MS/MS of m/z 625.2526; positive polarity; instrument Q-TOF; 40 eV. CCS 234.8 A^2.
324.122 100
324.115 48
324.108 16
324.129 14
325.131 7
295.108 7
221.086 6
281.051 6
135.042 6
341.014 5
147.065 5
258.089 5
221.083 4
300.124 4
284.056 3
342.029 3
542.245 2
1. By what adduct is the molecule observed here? [2M+Na]+
2. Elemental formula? C17H19NO4
3. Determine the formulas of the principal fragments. 324.122 C17H19NNaO4+; 258.089 C16H13NNaO+; 135.042 C6H8NaO2+
4. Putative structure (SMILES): c1(C(=O)N2CCOCC2c2ccc(C)o2)ccccc1OC
